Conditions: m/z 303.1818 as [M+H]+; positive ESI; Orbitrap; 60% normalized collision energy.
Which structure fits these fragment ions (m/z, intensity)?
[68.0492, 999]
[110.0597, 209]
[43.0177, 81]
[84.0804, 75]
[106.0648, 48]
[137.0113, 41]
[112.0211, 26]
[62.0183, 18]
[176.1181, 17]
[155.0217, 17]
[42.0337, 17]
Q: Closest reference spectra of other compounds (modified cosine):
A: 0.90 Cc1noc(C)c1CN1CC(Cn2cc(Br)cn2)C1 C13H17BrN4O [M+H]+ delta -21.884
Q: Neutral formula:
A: C16H22N4O2
Q: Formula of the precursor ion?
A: C16H23N4O2+
Q: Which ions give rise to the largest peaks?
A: 110.0597 C6H8NO+, 84.0804 C5H10N+, 68.0492 C4H6N+
Q: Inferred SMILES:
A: Cc1noc(C)c1CN1CCCC(c2nc(C3CC3)no2)C1
